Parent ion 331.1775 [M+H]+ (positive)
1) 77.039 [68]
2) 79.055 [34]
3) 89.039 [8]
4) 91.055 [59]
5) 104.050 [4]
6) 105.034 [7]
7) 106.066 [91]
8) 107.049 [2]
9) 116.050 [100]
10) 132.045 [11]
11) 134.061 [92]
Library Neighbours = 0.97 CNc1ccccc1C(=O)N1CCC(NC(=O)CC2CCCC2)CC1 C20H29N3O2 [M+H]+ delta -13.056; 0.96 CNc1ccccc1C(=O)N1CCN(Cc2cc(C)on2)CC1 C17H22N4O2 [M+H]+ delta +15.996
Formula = C17H22N4O3
Fragments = 134.061 C8H8NO+, 132.045 C8H6NO+, 116.050 C8H6N+, 106.066 C7H8N+, 91.055 C7H7+, 89.039 C7H5+, 79.055 C6H7+, 77.039 C6H5+
Diagnostic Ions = 105.034 = benzoyl, 77.039 = phenyl
Smiles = CNc1ccccc1C(=O)N1CCOC(c2nnc(C(C)C)o2)C1
Instrument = Bruker timsTOF Pro 2
Collision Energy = 60 eV
Ccs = 174.2
